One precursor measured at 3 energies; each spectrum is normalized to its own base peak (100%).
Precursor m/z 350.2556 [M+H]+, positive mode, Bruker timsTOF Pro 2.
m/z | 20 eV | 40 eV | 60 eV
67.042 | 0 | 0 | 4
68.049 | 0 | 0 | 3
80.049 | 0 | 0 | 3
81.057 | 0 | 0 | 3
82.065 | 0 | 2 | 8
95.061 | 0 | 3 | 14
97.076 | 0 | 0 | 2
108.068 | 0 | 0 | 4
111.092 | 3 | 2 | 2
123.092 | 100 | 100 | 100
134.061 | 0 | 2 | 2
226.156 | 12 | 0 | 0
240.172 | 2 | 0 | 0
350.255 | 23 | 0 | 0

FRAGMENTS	226.156 C11H20N3O2+, 123.092 C7H11N2+, 95.061 C5H7N2+
FORMULA	C18H31N5O2
SMILES	c1(CC)nn(C)cc1CN1CCN(C(C)C(=O)N2CCOCC2)CC1
